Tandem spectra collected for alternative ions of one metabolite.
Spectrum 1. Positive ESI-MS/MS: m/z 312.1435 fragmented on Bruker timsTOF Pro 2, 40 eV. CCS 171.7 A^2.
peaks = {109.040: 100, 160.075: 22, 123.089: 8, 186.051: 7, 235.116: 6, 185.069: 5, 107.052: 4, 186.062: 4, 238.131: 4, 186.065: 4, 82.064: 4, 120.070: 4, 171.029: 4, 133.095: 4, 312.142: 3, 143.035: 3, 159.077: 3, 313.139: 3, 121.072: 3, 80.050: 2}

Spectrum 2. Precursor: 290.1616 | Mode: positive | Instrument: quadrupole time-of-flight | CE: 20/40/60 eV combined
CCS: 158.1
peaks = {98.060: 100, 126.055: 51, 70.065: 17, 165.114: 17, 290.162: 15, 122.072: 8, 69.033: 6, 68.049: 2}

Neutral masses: 289.1543 from 312.1435 as [M+Na]+; 289.1543 from 290.1616 as [M+H]+.
{"formula": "C14H19N5O2", "fragments": "from the [M+H]+ precursor, 165.114 C8H13N4+, 126.055 C6H8NO2+, 122.072 C6H8N3+, 98.060 C5H8NO+, 70.065 C4H8N+", "name": "1-{2-oxo-2-[4-(pyrimidin-2-yl)piperazin-1-yl]ethyl}pyrrolidin-2-one", "smiles": "O=C(CN1CCCC1=O)N1CCN(c2ncccn2)CC1"}
